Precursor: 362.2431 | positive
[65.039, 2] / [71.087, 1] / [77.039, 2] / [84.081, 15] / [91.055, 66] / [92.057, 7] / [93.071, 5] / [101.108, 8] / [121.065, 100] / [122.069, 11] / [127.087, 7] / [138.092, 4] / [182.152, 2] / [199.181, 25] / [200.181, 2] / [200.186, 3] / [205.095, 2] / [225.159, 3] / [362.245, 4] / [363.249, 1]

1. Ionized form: [M+H]+
2. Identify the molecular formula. C20H31N3O3
3. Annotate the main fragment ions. 199.181 C11H23N2O+, 121.065 C8H9O+, 91.055 C7H7+
4. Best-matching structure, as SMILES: C1(NC(=O)NCc2ccccc2OC)CCN(C(=O)C(CC)CC)CC1
5. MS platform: Bruker timsTOF Pro 2
6. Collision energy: 20/40/60 eV combined
7. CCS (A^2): 187.2
